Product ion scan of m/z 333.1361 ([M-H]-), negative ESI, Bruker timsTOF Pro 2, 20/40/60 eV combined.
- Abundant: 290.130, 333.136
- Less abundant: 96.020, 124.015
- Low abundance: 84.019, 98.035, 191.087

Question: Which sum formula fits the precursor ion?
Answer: C19H17N4O2-
Question: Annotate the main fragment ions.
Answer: 191.087 C15H11-; 124.015 C4H2N3O2-; 98.035 C3H4N3O-; 96.020 C3H2N3O-
Question: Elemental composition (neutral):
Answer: C19H18N4O2
Question: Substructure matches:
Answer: amide; benzene ring
Question: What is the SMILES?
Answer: O=C(Cn1cn[nH]c1=O)N1Cc2ccccc2C(c2ccccc2)C1
Question: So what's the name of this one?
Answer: 4-[2-oxo-2-(4-phenyl-1,2,3,4-tetrahydroisoquinolin-2-yl)ethyl]-4,5-dihydro-1H-1,2,4-triazol-5-one
